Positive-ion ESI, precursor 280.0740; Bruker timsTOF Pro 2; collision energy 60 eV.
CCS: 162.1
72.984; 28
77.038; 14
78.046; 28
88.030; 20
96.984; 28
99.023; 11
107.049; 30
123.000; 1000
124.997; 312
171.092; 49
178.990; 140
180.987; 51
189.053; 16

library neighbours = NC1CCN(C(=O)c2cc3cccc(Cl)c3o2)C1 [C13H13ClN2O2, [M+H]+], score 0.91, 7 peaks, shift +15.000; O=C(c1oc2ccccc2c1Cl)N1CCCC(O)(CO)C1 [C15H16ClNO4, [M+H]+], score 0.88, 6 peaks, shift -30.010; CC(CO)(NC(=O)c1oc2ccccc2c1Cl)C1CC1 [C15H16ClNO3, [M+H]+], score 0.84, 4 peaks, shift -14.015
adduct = [M+H]+
neutral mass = 279.0662
formula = C14H14ClNO3
fragments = 178.990 C9H4ClO2+; 123.000 C7H4Cl+
smiles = CC1COCCN1C(=O)c1cc2cc(Cl)ccc2o1
